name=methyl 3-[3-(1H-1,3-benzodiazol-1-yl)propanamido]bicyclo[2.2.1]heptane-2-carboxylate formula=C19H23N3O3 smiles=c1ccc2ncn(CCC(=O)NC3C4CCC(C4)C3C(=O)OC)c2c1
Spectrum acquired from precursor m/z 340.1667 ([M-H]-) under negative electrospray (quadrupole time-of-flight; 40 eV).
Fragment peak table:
m/z: 117.0464 117.0525 118.0445 188.0829
Intensity: 100 18 6 4
ion: [C7H5N2-] - [C8H6O-] [C10H10N3O-]
